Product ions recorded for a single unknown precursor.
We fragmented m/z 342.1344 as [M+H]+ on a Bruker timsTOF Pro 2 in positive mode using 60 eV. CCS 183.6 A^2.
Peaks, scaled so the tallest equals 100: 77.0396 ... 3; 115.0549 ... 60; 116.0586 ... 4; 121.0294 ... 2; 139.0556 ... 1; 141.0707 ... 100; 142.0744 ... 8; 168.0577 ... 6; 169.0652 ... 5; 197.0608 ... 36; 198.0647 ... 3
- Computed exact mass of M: 341.1263
- Deduce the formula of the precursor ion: C19H20NO5+
- For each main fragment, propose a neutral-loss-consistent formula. 197.0608 C13H9O2+; 168.0577 C12H8O+; 141.0707 C11H9+
- Which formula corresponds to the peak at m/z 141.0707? C11H9+
- Mass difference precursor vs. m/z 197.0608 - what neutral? C6H11NO3
- Any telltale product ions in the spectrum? 77.0396 = phenyl
- Formula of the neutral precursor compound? C19H19NO5
- double_bond_equivalents: 11
- What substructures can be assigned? carboxylic acid; amide; benzene ring; morpholine
- Putative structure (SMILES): O=C(O)CC1COCCN1C(=O)c1ccc(Oc2ccccc2)cc1
- Proposed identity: 2-[4-(4-phenoxybenzoyl)morpholin-3-yl]acetic acid
